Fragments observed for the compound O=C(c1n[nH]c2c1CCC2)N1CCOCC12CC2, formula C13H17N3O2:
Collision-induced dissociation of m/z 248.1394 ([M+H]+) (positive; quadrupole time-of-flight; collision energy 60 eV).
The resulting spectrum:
135.0562	100	C7H7N2O+
80.0507	6	C5H6N+
77.0397	30	C6H5+
CCS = 154.9
